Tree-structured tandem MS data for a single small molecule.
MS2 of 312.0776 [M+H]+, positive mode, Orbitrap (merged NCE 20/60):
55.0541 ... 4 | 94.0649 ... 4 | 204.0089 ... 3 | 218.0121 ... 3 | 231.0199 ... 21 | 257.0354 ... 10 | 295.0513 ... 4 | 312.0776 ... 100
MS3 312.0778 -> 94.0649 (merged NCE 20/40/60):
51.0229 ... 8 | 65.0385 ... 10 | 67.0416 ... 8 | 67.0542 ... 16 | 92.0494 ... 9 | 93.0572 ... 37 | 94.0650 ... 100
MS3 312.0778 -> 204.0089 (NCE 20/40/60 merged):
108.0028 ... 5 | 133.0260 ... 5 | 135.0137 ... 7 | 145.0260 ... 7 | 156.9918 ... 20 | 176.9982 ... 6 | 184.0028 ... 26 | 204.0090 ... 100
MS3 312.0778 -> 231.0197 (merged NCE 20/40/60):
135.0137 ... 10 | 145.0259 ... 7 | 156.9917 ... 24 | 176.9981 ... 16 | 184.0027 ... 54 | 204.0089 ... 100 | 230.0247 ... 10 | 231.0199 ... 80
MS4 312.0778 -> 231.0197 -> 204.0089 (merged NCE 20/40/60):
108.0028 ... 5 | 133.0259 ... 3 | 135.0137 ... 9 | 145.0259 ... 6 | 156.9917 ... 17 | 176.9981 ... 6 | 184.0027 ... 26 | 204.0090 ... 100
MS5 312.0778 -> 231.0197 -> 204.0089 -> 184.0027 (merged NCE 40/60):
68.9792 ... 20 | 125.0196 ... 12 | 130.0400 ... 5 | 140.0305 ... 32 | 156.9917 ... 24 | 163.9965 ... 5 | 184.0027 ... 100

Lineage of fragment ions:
C14H13F3N3S+ -(C8H5F3N2S)-> C6H8N+
C14H13F3N3S+ -(C6H8N2)-> C8H5F3NS+
C14H13F3N3S+ -(C5H7N)-> C9H6F3N2S+ -(CHN)-> C8H5F3NS+ -(FH)-> C8H4F2NS+
1. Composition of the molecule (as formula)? C14H12F3N3S
2. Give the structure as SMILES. N#CC1CCN(c2nc3ccc(C(F)(F)F)cc3s2)CC1
